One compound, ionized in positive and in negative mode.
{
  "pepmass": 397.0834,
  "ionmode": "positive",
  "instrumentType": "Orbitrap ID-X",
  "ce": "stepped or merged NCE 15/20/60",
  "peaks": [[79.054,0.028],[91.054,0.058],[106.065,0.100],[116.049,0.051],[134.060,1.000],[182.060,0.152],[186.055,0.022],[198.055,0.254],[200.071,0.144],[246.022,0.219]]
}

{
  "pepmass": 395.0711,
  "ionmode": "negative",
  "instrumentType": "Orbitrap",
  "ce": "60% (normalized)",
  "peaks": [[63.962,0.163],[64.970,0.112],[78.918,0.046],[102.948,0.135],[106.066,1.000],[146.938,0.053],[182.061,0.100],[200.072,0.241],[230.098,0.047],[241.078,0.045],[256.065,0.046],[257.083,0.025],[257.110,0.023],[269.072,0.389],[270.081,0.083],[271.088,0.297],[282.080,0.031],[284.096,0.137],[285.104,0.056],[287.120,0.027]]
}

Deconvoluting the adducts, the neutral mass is 396.0761 from 397.0834 as [M+H]+, 396.0784 from 395.0711 as [M-H]-.
Neutral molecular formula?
C20H16N2O5S
MS2 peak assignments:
from the [M-H]- precursor, 182.061 C12H8NO-, 106.066 C7H8N-, 64.970 HO2S-, 63.962 O2S-
Structure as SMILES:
OC(=O)c1ccccc1N(C)S(=O)(=O)c1ccc2c3c(cccc13)C(=O)N2C
